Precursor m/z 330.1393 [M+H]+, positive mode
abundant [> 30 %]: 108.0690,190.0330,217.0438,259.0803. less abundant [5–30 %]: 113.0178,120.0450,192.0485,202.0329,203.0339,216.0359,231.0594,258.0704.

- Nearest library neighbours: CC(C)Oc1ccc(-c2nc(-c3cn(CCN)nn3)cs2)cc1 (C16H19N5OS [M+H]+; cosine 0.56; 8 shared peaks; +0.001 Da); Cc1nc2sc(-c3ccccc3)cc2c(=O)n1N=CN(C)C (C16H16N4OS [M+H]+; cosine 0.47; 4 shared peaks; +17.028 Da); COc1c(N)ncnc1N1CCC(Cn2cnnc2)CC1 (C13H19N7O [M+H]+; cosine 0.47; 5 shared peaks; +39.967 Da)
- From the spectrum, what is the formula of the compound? C16H19N5OS
- Assign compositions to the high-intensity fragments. 202.0329 C11H8NOS+; 192.0485 C10H10NOS+; 190.0330 C10H8NOS+
- Does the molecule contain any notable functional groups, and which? primary amine; benzene ring; thiazole
- Annotated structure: CCCOc1ccccc1-c1nc(-c2cn(CCN)nn2)cs1
- Instrument: Bruker timsTOF Pro 2
- Which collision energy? 40 eV
- Collision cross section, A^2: 176.5
